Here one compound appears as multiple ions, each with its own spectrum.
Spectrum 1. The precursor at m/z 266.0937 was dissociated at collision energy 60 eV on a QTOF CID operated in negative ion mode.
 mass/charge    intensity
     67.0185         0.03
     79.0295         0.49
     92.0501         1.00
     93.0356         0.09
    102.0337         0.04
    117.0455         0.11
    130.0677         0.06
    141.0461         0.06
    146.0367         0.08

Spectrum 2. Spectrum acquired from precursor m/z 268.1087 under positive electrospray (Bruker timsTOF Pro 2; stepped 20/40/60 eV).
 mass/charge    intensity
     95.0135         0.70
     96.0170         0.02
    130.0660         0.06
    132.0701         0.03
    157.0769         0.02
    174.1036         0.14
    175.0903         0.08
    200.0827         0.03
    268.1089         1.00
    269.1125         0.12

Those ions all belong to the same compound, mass 267.1010 from 266.0937 as [M-H]-; 267.1014 from 268.1087 as [M+H]+.
{"formula": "C15H13N3O2", "fragments": "from the [M+H]+ precursor, 174.1036 C10H12N3+; 95.0135 C5H3O2+", "smiles": "Cc1cnn(-c2ccccc2)c1NC(=O)c1ccoc1", "name": "N-(4-methyl-1-phenyl-1H-pyrazol-5-yl)furan-3-carboxamide"}
